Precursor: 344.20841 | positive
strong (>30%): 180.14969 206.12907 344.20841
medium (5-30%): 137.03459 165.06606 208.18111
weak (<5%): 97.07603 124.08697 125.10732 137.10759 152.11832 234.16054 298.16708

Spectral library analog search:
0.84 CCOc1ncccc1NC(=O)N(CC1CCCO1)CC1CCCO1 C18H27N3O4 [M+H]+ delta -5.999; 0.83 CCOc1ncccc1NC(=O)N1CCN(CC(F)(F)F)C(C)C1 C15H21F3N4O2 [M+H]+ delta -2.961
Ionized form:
[M+H]+
Which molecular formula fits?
C18H25N5O2
PRECURSOR_FORMULA:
C18H26N5O2+
Assigned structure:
CC(C)(C)c1cc2n(n1)CCN(C(=O)Nc1cccnc1OCC)C2
Instrument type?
Orbitrap ID-X
Energy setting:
NCE 20
